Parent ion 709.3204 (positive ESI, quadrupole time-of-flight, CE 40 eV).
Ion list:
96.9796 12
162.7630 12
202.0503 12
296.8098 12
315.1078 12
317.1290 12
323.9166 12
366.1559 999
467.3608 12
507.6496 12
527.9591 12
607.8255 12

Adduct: [2M+Na]+
Formula: C17H21N5O3
Smiles: COc1cc(C(=O)N2CC(c3nc(C4CC4)n[nH]3)C(C3CC3)C2)on1
